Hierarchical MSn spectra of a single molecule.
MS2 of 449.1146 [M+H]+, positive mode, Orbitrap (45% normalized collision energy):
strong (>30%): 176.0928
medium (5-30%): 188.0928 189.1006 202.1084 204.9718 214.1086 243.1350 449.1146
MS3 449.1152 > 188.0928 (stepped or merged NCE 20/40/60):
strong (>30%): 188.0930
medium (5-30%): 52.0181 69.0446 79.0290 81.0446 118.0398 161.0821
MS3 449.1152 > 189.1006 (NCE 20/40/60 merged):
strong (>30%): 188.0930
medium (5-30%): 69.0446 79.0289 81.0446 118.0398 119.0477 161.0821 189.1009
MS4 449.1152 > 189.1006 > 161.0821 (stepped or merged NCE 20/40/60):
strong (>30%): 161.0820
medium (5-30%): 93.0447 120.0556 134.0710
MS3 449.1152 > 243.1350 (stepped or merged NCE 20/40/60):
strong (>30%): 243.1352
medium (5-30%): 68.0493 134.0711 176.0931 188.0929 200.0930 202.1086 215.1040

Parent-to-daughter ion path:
C19H22ClN6O3S+ -(C10H12ClNO3S)-> C9H10N5+
C19H22ClN6O3S+ -(C10H11ClNO3S)-> C9H11N5+ -(CH2N)-> C8H9N4+
C19H22ClN6O3S+ -(C7H7ClO3S)-> C12H15N6+
- Neutral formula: C19H21ClN6O3S
- Proposed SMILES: COc1ccc(S(=O)(=O)N2CCN(c3cc(-n4cccn4)nc(C)n3)CC2)cc1Cl
